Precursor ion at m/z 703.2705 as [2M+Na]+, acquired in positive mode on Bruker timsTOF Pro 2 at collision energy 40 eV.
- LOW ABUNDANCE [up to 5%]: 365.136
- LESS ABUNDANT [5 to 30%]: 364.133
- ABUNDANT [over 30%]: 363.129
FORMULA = C17H19F3N2O2
